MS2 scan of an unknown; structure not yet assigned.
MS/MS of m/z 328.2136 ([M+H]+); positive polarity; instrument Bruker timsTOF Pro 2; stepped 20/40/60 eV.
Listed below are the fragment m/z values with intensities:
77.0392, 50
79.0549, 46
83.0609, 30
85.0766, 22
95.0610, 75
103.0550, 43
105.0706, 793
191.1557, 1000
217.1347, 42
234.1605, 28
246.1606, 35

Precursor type [M+H]+; M(neutral) = 328.2136 - 1.0073 = 327.2063 Da.
Tolerance 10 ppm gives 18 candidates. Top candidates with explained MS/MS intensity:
C18H25N5O +1.3 ppm, 97%
C15H26FN5O2 -2.2 ppm, 95%
C16H30N3O2P -3.8 ppm, 95%
C15H29N5OS -9.0 ppm, 95%
Result: C18H25N5O (+1.3 ppm, RDBE 9). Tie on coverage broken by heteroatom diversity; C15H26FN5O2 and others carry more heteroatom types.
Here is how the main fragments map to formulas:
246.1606 C14H20N3O+, loss of C4H6N2
217.1347 C13H17N2O+, loss of C5H9N3
191.1557 C12H19N2+, loss of C6H7N3O
105.0706 C8H9+, loss of C10H17N5O
103.0550 C8H7+, loss of C10H19N5O
95.0610 C5H7N2+, loss of C13H19N3O
83.0609 C4H7N2+, loss of C14H19N3O
79.0549 C6H7+, loss of C12H19N5O
77.0392 C6H5+, loss of C12H21N5O; phenyl
Observed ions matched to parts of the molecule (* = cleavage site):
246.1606 *CNC(=O)N1CCN(Cc2ccccc2C)CC1
217.1347 *C(=O)N1CCN(Cc2ccccc2C)CC1
191.1557 *N1CCN(Cc2ccccc2C)CC1
105.0706 *Cc1ccccc1C
ID: Cc1ccccc1CN1CCN(C(=O)NCc2c[nH]nc2C)CC1  FORMULA: C18H25N5O
